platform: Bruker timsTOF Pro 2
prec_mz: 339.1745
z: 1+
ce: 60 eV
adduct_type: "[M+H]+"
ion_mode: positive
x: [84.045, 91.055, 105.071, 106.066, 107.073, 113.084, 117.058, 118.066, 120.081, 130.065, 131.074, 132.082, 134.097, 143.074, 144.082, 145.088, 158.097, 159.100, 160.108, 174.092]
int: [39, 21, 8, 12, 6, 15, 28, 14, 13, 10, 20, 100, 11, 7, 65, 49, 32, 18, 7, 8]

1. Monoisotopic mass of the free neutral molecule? 338.1664
2. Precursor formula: C17H27N2O3S+
3. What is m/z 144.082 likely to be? C10H10N+
4. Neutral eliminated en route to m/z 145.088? C7H16NO3S
5. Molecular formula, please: C17H26N2O3S
6. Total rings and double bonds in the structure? 6
7. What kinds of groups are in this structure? amide, aniline nitrogen, benzene ring
8. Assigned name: 1-(3-ethyl-1-methyl-2,3,4,5-tetrahydro-1H-1,4-benzodiazepin-4-yl)-2-(propane-1-sulfonyl)ethan-1-one
9. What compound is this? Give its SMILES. CCCS(=O)(=O)CC(=O)N1Cc2ccccc2N(C)CC1CC
